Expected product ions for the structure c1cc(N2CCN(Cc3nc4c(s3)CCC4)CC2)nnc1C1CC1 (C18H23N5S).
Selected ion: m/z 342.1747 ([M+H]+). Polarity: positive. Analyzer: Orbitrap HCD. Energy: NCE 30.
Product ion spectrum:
138.0370 -> 62.4 C7H8NS+
162.1025 -> 24.8 C9H12N3+
205.1447 -> 100.0 C11H17N4+
217.1448 -> 8.9 C12H17N4+
342.1741 -> 28.2 C18H24N5S+
